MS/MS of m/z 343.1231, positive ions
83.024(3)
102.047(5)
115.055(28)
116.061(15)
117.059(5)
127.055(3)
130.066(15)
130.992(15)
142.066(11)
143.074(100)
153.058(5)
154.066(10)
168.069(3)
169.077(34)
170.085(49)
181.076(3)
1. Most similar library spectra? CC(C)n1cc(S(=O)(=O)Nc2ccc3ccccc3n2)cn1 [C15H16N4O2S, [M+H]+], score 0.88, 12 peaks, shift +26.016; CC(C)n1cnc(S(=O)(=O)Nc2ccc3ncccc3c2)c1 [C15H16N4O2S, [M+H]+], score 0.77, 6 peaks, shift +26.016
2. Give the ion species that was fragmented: [M+H]+
3. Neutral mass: 342.1150
4. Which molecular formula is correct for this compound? C17H18N4O2S
5. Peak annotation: 170.085 C11H10N2+, 169.077 C11H9N2+, 154.066 C11H8N+, 153.058 C11H7N+, 130.992 C3H3N2O2S+
6. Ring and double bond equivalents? 11
7. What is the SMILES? CC(C)n1cc(S(=O)(=O)Nc2ccc(-c3ccccc3)cn2)cn1
8. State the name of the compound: N-(5-phenylpyridin-2-yl)-1-(propan-2-yl)-1H-pyrazole-4-sulfonamide
9. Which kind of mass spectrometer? Bruker timsTOF Pro 2
10. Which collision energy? 60 eV
11. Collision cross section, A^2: 187.2
